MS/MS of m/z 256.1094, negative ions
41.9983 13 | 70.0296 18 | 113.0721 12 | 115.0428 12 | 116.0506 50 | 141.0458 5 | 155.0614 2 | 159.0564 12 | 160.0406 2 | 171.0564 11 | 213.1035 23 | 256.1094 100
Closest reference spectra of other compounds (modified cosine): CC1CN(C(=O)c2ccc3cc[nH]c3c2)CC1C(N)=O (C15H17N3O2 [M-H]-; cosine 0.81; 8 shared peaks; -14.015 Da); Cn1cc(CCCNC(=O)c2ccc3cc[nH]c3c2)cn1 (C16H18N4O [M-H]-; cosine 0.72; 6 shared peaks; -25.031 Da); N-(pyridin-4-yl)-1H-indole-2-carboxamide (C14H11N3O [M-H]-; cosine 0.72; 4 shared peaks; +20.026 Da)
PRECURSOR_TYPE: [M-H]-
From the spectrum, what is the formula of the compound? C14H15N3O2
Peak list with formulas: 213.1035 C13H13N2O-; 159.0564 C9H7N2O-; 116.0506 C8H6N-; 70.0296 C3H4NO-; 41.9983 CNO-
What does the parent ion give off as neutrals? CHNO (isocyanic acid) to 213.1035
In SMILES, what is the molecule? NC(=O)C1CCN(C(=O)c2ccc3[nH]ccc3c2)C1
Which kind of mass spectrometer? Orbitrap ID-X, MSn scans merged into one pseudo-MS2
CE: merged NCE 20/40/45/60
